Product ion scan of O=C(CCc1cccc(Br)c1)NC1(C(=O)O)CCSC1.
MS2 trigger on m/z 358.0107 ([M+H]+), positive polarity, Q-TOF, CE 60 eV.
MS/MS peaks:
104.063 100 C8H8+
85.011 32 C4H5S+
168.966 30 C7H6Br+
87.027 24 C4H7S+
102.038 24 C4H8NS+
131.017 19 C5H7O2S+
103.054 16 C8H7+
182.981 15 C8H8Br+
78.047 14 C6H6+
102.047 5 C8H6+
77.039 3 C6H5+
103.020 2 C4H7OS+
114.010 2
CCS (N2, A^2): 164.8
